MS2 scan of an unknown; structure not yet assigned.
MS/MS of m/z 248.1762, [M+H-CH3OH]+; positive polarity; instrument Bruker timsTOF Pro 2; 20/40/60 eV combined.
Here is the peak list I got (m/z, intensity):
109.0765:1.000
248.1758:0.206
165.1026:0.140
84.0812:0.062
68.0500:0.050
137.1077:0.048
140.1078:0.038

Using [M+H-CH3OH]+, the arithmetic 248.1762 + 31.0189 gives 279.1951 Da for M.
There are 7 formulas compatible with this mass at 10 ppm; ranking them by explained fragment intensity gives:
C15H25N3O2 +1.7 ppm, 100%
C8H22FN9O +7.2 ppm, 87%
C12H26FN3O3 -2.4 ppm, 11%
Alternative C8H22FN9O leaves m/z 140.1078 unexplained; C15H25N3O2 annotates it as C8H14NO+.
On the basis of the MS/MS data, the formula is C15H25N3O2 (+1.7 ppm; 5 rings and double bonds).
Going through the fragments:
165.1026 C9H13N2O+, loss of C5H9N
140.1078 C8H14NO+, loss of C6H8N2
137.1077 C8H13N2+, loss of C6H9NO
109.0765 C6H9N2+, loss of C8H13NO
84.0812 C5H10N+, loss of C9H12N2O
68.0500 C4H6N+, loss of C10H16N2O
Formula C15H25N3O2 - structure COC1(CNC(=O)C(C)Cc2c(C)n[nH]c2C)CCC1.
